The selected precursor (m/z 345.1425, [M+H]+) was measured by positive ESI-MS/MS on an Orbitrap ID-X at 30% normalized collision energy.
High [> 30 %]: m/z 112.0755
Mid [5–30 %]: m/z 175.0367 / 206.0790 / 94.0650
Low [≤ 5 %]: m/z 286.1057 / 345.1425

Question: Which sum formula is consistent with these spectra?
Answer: C16H19F3N2O3
Question: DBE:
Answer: 7
Question: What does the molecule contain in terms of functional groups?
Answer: amide, secondary amine, benzene ring, pyrrolidine, trifluoromethyl
Question: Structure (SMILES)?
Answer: CN(Cc1ccc(OC(F)(F)F)cc1)C(=O)C1CC2OCCC2N1
